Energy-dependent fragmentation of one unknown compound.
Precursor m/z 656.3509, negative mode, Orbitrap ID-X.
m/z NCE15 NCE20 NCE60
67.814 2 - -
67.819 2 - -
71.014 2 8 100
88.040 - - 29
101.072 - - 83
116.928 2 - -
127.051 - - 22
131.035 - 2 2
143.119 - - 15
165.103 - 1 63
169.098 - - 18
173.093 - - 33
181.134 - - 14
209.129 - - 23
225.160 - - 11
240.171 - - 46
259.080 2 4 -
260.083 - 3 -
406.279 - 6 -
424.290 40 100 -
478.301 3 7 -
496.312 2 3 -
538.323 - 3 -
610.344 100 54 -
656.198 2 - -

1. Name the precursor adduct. [M+HCOO]-
2. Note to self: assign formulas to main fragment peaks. 610.344 C29H48N5O9-
3. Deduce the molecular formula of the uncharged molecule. C29H49N5O9
4. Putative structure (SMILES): CCC(C)C1NC(=O)C2CCCN2C(=O)C(CC(O)CO)OC(=O)CCNC(=O)C(C)N(C)C(=O)C(C(C)C)N(C)C1=O
5. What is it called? Destruxin Ed1
